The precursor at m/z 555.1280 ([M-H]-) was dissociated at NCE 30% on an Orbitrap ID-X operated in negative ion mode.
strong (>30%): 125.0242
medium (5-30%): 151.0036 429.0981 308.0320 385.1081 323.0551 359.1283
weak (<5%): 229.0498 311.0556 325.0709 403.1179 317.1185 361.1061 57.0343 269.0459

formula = C31H24O10
np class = Shikimates and Phenylpropanoids > Flavonoids > Flavanones
smiles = COc1ccc(C2Oc3cc(O)cc(O)c3C(=O)C2C2C(=O)c3c(O)cc(O)cc3OC2c2ccc(O)cc2)cc1
name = Sikokianin C
main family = Thymelaeaceae
